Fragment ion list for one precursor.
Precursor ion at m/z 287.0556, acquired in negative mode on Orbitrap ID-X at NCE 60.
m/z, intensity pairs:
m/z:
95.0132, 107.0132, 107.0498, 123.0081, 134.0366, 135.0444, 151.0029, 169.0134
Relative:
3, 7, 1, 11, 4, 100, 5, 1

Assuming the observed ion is [M-H]-, M is 287.0556 + 1.0073 = 288.0629 Da.
Neutral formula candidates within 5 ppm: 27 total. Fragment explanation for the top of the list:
C13H14F2O3S -1.0 ppm, 100%
C15H12O6 -1.8 ppm, 100%
C9H13N4O5P +1.8 ppm, 100%
C8H9FN6O5 +3.6 ppm, 100%
Equal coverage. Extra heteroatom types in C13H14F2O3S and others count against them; C15H12O6 stands (-1.8 ppm, RDBE 10).
Candidate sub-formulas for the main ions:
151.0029 C7H3O4-, loss of C8H8O2
135.0444 C8H7O2-, loss of C7H4O4
134.0366 C8H6O2-, loss of C7H5O4
123.0081 C6H3O3-, loss of C9H8O3
107.0132 C6H3O2-, loss of C9H8O4
NP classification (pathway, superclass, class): Shikimates and Phenylpropanoids > Flavonoids
Solution: Isookanin (C15H12O6), SMILES c1cc(O)c(O)cc1C1CC(=O)c2ccc(O)c(O)c2O1.
